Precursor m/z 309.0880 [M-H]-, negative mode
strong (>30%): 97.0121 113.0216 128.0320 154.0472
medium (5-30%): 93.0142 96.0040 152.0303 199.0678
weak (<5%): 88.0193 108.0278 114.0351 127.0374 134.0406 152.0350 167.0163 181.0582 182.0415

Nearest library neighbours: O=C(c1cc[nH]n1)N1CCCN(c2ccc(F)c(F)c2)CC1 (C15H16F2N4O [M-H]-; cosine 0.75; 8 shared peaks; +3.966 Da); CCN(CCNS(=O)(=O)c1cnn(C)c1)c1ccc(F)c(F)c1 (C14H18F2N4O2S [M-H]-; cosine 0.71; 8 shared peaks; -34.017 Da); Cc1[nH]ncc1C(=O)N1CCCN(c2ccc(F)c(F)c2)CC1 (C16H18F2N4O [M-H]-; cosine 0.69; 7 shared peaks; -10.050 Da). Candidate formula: C15H16F2N2OS. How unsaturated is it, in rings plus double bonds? 8. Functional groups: amide, aniline nitrogen, benzene ring, thiophene, aryl fluoride. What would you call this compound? 2-[(3,4-difluorophenyl)amino]-N-[2-(thiophen-2-yl)ethyl]propanamide. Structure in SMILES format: CC(Nc1ccc(F)c(F)c1)C(=O)NCCc1cccs1. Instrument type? Bruker timsTOF Pro 2. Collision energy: 40 eV. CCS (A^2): 173.8.
